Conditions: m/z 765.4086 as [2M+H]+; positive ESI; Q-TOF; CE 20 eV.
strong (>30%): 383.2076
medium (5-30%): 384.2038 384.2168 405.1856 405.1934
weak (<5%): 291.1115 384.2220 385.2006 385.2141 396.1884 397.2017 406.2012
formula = C21H26N4O3
fragments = 383.2076 C21H27N4O3+
smiles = COc1ccccc1C(=O)N1CCCC(N(Cc2cncnc2)C(C)=O)CC1
name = N-[1-(2-methoxybenzoyl)azepan-4-yl]-N-[(pyrimidin-5-yl)methyl]acetamide
